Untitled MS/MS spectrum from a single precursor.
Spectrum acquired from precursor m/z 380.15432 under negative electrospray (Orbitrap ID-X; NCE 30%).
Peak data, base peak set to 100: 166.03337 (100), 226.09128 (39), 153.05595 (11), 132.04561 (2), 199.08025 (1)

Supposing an [M-H]- ion, M works out to 380.15432 + 1.0073 = 381.1616 Da.
Taking C19H27NO5S from the 38 candidates at 5 ppm (+1.6 ppm error, RDBE 7).
Going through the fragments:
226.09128 C11H16NO2S-, loss of C8H10O3
166.03337 C8H8NOS-, loss of C11H18O4
153.05595 C8H9O3-, loss of C11H17NO2S
These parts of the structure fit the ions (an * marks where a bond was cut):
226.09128 *Nc1sc(C)c(CC)c1C(=O)OC(C)C
153.05595 *C(=O)C1CCCCC1C(=O)O
The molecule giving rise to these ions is CCc1c(C)sc(NC(=O)C2CCCCC2C(=O)O)c1C(=O)OC(C)C (C19H27NO5S).
